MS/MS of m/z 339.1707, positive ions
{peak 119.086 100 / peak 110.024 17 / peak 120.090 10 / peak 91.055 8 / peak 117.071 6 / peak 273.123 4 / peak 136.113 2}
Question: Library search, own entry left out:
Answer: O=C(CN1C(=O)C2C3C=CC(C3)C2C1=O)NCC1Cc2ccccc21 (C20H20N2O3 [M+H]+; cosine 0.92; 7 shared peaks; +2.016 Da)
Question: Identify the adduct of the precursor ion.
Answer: [M+H]+
Question: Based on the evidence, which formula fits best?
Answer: C20H22N2O3
Question: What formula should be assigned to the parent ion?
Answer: C20H23N2O3+
Question: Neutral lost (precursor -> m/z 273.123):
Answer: C5H6
Question: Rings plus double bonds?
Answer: 11
Question: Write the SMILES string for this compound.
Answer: C(C(=O)NCCc1ccc(C)cc1)N1C(=O)C2C3C=CC(C3)C2C1=O
Question: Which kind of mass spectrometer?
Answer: Bruker timsTOF Pro 2
Question: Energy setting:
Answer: 40 eV
Question: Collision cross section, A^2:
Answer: 180.6
